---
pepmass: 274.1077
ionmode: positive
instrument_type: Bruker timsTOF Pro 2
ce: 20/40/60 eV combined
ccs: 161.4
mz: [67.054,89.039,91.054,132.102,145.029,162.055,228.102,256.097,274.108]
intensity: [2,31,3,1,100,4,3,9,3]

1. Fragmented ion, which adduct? [M+H]+
2. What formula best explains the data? C15H15NO4
3. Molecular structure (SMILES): O=C(NC1CCC(C(=O)O)C1)c1cc2ccccc2o1
